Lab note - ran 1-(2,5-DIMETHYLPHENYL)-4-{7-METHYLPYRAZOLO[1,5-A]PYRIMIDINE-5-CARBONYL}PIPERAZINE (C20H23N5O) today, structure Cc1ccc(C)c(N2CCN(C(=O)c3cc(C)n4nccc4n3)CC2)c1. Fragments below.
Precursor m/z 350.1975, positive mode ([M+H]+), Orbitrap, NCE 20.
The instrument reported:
148.1118 5 C10H14N+
203.0926 43 C10H11N4O+
229.1084 8 C12H13N4O+
307.1555 23 C18H19N4O+
332.1873 2 C20H22N5+
350.1971 100 C20H24N5O+
